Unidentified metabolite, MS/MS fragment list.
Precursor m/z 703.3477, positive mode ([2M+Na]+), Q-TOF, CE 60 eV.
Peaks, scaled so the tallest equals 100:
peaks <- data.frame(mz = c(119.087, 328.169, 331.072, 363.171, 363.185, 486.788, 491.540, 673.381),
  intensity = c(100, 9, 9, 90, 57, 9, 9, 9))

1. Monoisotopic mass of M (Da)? 340.1787
2. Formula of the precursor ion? C40H48N4NaO6+
3. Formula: C20H24N2O3
4. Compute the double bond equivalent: 10
5. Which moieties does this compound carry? amide; methoxy; benzene ring; pyridine; pyrrolidine
6. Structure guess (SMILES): c1(C(=O)N2CC(OC)CC2COC)ccc(-c2ccccc2)nc1C
